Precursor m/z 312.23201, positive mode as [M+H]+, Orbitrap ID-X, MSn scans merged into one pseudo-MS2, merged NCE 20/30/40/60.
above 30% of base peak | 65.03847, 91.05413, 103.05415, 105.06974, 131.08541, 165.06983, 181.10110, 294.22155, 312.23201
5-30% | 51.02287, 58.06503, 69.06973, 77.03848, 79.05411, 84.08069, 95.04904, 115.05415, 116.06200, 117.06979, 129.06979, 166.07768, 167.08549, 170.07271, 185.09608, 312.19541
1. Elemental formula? C21H29NO
2. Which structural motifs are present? alcohol, tertiary amine, benzene ring
3. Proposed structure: CN(C)CCCC(C)(O)C(Cc1ccccc1)c1ccccc1
